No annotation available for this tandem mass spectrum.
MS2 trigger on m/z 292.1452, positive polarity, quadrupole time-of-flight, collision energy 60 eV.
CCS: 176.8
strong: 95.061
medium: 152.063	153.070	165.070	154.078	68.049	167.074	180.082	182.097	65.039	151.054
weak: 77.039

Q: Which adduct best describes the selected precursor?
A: [M+H]+
Q: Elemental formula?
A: C18H17N3O
Q: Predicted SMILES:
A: Cc1cnn(CC(=O)Nc2ccc(-c3ccccc3)cc2)c1
